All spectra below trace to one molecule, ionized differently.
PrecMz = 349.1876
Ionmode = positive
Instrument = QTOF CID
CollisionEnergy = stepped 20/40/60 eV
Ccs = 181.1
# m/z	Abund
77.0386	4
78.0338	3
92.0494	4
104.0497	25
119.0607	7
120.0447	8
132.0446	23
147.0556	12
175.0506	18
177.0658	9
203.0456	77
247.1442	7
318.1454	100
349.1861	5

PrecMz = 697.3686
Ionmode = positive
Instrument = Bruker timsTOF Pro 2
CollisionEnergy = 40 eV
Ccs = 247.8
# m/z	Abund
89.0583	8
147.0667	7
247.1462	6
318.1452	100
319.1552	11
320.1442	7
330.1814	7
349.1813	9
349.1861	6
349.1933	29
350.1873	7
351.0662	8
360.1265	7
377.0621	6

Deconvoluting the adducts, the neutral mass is 348.1803 from 349.1876 as [M+H]+, 348.1807 from 697.3686 as [2M+H]+.
Give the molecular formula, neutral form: C17H24N4O4. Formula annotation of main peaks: from the [M+H]+ precursor, 318.1454 C16H20N3O4+, 203.0456 C10H7N2O3+, 175.0506 C9H7N2O2+, 132.0446 C8H6NO+, 104.0497 C7H6N+. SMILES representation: CNC(=O)NC(=O)CNc1cccc(C(=O)N2CCCC(CO)C2)c1.
